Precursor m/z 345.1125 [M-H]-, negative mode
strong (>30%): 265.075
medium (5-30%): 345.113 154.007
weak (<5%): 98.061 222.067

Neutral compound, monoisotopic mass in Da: 346.1197
Candidate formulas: C17H19ClN4O2 (+0.4 ppm), C10H19ClN10S (-1.6 ppm), C15H18ClF3N4 (+7.4 ppm); 87 CHNOPSFCl formulas within 10 ppm
Molecular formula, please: C17H19ClN4O2
Structural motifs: amide; benzene ring; piperidine; imidazole; aryl chloride
Tentative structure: O=C(NCc1ncc[nH]1)C1CCCN(C(=O)c2ccc(Cl)cc2)C1
Which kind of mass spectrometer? Bruker timsTOF Pro 2
Collision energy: 20 eV
Collision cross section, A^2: 182.1
